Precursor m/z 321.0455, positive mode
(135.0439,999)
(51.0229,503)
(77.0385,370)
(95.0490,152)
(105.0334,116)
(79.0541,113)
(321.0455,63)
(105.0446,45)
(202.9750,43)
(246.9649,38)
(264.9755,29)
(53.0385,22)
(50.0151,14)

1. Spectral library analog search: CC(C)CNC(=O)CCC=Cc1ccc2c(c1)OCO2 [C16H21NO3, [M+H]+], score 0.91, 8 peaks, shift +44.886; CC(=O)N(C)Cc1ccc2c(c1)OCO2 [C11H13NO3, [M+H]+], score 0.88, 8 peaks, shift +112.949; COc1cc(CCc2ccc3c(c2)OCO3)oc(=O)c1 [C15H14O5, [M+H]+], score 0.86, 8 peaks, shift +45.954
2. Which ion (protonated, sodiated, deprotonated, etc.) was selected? [M+H]+
3. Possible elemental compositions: C12H17Cl2F3S (+0.7 ppm), C15H13ClN2O2S (-1.3 ppm), C8H12F4N4OS2 (-2.0 ppm), C7H12Cl2F2N6O2 (+4.8 ppm); 46 CHNOPSFCl formulas within 5 ppm
4. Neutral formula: C15H13ClN2O2S
5. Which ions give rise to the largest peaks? 135.0439 C8H7O2+, 105.0334 C7H5O+, 95.0490 C6H7O+, 79.0541 C6H7+, 77.0385 C6H5+
6. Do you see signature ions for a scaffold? 135.0439 = methylenedioxybenzyl or methoxybenzoyl; 77.0385 = phenyl
7. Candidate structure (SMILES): S=C(NCc1ccc2c(c1)OCO2)Nc1ccc(Cl)cc1
8. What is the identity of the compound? 1-(1,3-benzodioxol-5-ylmethyl)-3-(4-chlorophenyl)thiourea
9. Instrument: Orbitrap ID-X, MSn scans merged into one pseudo-MS2
10. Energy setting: stepped or merged NCE 15/20/40/60
